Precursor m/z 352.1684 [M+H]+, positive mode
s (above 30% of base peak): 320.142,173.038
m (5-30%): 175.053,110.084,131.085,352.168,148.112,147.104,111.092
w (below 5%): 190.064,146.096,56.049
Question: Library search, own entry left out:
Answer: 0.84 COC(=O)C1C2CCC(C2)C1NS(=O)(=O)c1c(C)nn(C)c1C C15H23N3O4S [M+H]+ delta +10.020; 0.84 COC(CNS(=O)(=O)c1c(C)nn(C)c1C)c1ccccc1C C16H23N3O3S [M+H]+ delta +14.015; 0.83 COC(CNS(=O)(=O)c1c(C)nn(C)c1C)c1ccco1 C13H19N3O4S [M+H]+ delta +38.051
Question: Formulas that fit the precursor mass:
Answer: C17H25N3O3S (-1.5 ppm), C17H28ClF2NS (+3.5 ppm), C17H23ClFN5 (-4.2 ppm); 24 CHNOPSFCl formulas within 5 ppm
Question: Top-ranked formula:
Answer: C17H25N3O3S
Question: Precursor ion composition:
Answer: C17H26N3O3S+
Question: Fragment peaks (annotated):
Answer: 320.142 C16H22N3O2S+, 175.053 C6H11N2O2S+, 173.038 C6H9N2O2S+, 148.112 C10H14N+, 147.104 C10H13N+, 131.085 C10H11+, 111.092 C6H11N2+, 110.084 C6H10N2+
Question: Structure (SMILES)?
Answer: CCC(CNS(=O)(=O)c1c(C)nn(C)c1C)(OC)c1ccccc1
Question: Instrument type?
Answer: Orbitrap ID-X
Question: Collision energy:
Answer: NCE 30%
